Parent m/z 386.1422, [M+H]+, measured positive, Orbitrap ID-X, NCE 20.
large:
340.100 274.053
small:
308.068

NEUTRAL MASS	385.1348
FORMULA	C21H23NO4S
RDBE	11
GROUPS	ester; imide; thiophene
SMILES	CCOC(=O)c1c(N2C(=O)C3C4C=CC(C4)C3C2=O)sc2c1CCC(C)C2
